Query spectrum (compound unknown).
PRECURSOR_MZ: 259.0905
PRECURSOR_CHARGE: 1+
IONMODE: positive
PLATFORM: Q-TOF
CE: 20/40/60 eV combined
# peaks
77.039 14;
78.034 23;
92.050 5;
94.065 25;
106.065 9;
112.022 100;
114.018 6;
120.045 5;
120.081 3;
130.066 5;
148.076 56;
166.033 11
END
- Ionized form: [M+H]+
- Enter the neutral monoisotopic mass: 258.0827
- Composition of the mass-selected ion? C14H15N2OS+
- MS2 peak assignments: 148.076 C9H10NO+, 112.022 C5H6NS+, 94.065 C6H8N+
- How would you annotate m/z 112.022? C5H6NS+
- Precursor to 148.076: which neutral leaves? C5H5NS
- What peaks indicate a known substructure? 77.039 = phenyl
- Neutral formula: C14H14N2OS
- double_bond_equivalents: 9
- What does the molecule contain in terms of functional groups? amide; thioether; benzene ring; pyridine
- Tentative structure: c1ccnc(SCCC(=O)Nc2ccccc2)c1
